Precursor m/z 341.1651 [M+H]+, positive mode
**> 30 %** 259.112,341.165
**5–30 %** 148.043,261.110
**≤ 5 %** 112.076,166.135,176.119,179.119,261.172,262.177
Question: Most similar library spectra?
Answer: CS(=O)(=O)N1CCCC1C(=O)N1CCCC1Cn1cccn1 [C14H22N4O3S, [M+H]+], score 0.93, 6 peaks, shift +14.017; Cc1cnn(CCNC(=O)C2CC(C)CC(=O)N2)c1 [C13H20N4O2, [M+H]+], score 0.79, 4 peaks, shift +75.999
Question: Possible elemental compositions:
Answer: C12H25FN4O4S (-0.7 ppm), C15H24N4O3S (+2.7 ppm), C11H24N4O8 (-4.7 ppm), C19H26ClFO2 (-8.0 ppm); 46 CHNOPSFCl formulas within 10 ppm
Question: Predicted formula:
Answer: C15H24N4O3S
Question: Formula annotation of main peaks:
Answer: 259.112 C11H19N2O3S+; 166.135 C9H16N3+; 148.043 C5H10NO2S+
Question: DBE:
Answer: 6
Question: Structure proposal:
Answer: Cc1cnn(CC2CCCN2C(=O)C2CCCN2S(C)(=O)=O)c1
Question: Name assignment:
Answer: 1-{[1-(1-methanesulfonylpyrrolidine-2-carbonyl)pyrrolidin-2-yl]methyl}-4-methyl-1H-pyrazole
Question: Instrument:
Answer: Bruker timsTOF Pro 2
Question: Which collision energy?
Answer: 20 eV
Question: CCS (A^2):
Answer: 173.9
